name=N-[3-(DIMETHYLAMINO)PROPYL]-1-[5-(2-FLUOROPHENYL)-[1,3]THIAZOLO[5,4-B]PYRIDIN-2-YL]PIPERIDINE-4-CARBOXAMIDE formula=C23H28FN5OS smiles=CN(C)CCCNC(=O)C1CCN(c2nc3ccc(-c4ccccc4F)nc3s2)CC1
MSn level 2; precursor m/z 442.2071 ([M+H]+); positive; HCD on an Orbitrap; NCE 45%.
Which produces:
mz 58.0651 abund 6
mz 86.0963 abund 8
mz 108.0807 abund 10
mz 124.0756 abund 3
mz 126.0913 abund 7
mz 152.1070 abund 36
mz 185.0710 abund 5
mz 258.0498 abund 9
mz 312.0968 abund 39
mz 322.0815 abund 3
mz 338.0995 abund 2
mz 339.1073 abund 31
mz 340.0913 abund 78
mz 369.1176 abund 6
mz 397.1492 abund 100
mz 442.2046 abund 2
